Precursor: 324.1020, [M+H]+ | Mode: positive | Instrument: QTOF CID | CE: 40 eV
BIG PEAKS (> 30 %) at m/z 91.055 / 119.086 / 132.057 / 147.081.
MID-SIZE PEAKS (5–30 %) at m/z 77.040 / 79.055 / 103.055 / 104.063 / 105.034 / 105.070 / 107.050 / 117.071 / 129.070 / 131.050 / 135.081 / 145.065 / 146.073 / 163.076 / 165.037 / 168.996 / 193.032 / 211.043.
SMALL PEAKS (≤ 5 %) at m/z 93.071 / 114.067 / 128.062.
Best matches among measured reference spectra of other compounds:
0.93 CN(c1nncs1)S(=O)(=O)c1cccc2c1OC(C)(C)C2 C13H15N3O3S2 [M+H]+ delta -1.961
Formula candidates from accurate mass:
C22H13NO2 (+0.3 ppm), C11H18FN3O5S (-1.2 ppm), C14H17N3O4S (+2.3 ppm); 65 CHNOPSFCl formulas within 10 ppm
Neutral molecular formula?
C14H17N3O4S
Assigned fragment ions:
193.032 C10H9O2S+, 147.081 C10H11O+, 135.081 C9H11O+, 131.050 C9H7O+, 119.086 C9H11+, 117.071 C9H9+, 107.050 C7H7O+, 91.055 C7H7+
Moieties:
sulfonamide, benzene ring
Structure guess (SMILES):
CCc1nc(NS(=O)(=O)c2cccc3c2OC(C)(C)C3)no1
